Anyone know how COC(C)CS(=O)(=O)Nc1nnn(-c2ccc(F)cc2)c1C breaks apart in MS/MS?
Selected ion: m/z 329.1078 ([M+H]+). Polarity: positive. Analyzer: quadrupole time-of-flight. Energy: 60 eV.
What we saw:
74.0150:5 75.0231:13[C6H3+] 78.9850:3[CH3O2S+] 94.0647:2 95.0293:88[C6H4F+] 109.0450:7[C7H6F+] 122.0405:49 135.0489:3 136.0562:100 146.0404:3 147.0374:3 148.0561:18 149.0538:14 163.0672:25
